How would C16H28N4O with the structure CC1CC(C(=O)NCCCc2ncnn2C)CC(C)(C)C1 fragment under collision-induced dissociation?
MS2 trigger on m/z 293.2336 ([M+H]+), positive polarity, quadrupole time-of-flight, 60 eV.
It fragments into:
strong (>30%): 124.0872
medium (5-30%): 96.0561 69.0705 83.0859
weak (<5%): 80.0499
Collision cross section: 180.5
